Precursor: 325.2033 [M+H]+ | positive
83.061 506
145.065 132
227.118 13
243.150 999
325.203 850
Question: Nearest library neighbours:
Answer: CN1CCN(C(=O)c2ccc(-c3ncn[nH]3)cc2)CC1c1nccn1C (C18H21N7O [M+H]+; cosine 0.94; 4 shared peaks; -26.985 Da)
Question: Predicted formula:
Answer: C19H24N4O
Question: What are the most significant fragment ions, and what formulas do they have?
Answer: 243.150 C15H19N2O+, 145.065 C10H9O+, 83.061 C4H7N2+
Question: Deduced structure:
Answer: CN1CCN(C(=O)c2cccc3c2CCC3)CC1c1nccn1C
Question: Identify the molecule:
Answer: 4-(2,3-dihydro-1H-indene-4-carbonyl)-1-methyl-2-(1-methyl-1H-imidazol-2-yl)piperazine
Question: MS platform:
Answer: Bruker timsTOF Pro 2
Question: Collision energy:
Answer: 20 eV
Question: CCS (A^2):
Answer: 176.5
